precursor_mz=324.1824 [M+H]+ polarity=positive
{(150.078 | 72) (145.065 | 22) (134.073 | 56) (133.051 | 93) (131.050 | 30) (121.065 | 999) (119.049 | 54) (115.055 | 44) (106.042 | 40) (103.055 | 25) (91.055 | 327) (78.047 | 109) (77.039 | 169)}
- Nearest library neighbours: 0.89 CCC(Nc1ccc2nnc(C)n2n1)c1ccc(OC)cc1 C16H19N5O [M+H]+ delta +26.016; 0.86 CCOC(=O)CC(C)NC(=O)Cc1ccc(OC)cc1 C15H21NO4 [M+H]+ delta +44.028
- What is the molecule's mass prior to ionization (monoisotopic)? 323.1746
- Possible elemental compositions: C18H21N5O (+1.6 ppm), C14H26FNO6 (+2.2 ppm), C18H29NS2 (+3.0 ppm), C12H23F2N5O3 (-5.5 ppm); 23 CHNOPSFCl formulas within 10 ppm
- Which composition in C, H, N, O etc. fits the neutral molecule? C18H21N5O
- Looking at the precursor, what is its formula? C18H22N5O+
- Best-matching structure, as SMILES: COc1ccc(C2(CNc3ncnc4c3cnn4C)CCC2)cc1
- Which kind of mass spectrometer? Bruker timsTOF Pro 2
- Which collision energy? 60 eV
- Collision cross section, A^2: 175.5
